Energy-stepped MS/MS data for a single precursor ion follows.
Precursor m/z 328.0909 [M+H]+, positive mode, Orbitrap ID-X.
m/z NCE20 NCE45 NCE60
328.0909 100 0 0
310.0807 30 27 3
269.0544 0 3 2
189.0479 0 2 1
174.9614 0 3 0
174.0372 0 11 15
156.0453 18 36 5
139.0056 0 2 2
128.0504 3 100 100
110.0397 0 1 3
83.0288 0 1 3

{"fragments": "310.0807 C17H13FN3S+, 174.0372 C10H8NS+", "formula": "C17H14FN3OS", "smiles": "Cc1nc(-c2cccc(NC(=O)c3cc(C)c(F)cn3)c2)cs1", "name": "5-Fluoro-4-methyl-N-[3-(2-methyl-1,3-thiazol-4-yl)phenyl]pyridine-2-carboxamide"}
